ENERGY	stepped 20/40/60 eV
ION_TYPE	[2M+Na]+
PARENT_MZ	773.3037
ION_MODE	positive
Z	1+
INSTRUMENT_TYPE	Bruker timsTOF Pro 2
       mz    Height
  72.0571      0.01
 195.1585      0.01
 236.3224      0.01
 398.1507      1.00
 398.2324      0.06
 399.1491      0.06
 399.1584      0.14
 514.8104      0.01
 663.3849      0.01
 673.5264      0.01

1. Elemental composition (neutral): C22H21N3O3
2. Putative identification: N-[3-(cyclopropylcarbamoyl)phenyl]-6-methoxy-2-methylquinoline-3-carboxamide
3. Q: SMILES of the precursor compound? COc1ccc2nc(C)c(C(=O)Nc3cccc(C(=O)NC4CC4)c3)cc2c1
